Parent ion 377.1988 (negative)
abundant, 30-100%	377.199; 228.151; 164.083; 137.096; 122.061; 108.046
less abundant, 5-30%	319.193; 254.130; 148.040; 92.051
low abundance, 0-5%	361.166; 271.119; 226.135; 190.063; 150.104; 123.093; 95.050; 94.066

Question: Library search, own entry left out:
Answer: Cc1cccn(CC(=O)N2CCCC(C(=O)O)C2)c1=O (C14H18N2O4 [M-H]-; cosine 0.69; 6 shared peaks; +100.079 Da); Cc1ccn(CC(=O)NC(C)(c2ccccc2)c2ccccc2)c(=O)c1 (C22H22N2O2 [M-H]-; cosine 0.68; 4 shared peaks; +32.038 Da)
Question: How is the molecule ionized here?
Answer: [M-H]-
Question: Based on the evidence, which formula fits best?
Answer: C22H26N4O2
Question: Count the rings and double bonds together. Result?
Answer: 12
Question: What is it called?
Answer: N-(1-benzyl-3-tert-butyl-1H-pyrazol-5-yl)-2-(4-methyl-2-oxo-1,2-dihydropyridin-1-yl)acetamide
Question: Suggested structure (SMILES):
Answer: n1(Cc2ccccc2)nc(C(C)(C)C)cc1NC(=O)Cn1ccc(C)cc1=O
Question: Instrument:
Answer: Bruker timsTOF Pro 2
Question: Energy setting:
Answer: 40 eV
Question: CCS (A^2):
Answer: 201.2
